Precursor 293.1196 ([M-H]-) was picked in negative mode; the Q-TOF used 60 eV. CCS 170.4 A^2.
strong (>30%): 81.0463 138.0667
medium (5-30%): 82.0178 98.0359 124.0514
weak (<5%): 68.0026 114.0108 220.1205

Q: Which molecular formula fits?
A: C12H18N6OS
Q: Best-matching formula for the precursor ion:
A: C12H17N6OS-
Q: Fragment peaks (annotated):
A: 81.0463 C4H5N2-
Q: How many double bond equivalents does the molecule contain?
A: 7
Q: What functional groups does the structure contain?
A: amide; secondary amine; pyrazole
Q: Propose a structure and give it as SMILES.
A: Cc1cnn(CC(C)NCC(=O)Nc2nnc(C)s2)c1
